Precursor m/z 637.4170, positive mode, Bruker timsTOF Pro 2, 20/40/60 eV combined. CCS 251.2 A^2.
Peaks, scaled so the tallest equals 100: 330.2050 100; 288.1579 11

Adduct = [2M+Na]+
Formula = C18H29NO3
Fragments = 330.2050 C18H29NNaO3+, 288.1579 C15H23NNaO3+
Groups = ester; amide; piperidine
Smiles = CC(C)OC(=O)CC1CCCN(C(=O)CC2=CCCCC2)C1
